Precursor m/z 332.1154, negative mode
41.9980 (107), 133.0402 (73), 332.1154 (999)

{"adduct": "[M-H]-", "formula": "C18H15N5O2", "fragments": "133.0402 C7H5N2O-; 41.9980 CNO-", "smiles": "[nH]1nc(-c2ccoc2)cc1C(=O)Nc1cccc(-n2ccc(C)n2)c1", "instrument": "Orbitrap ID-X", "collision_energy": "NCE 20%"}
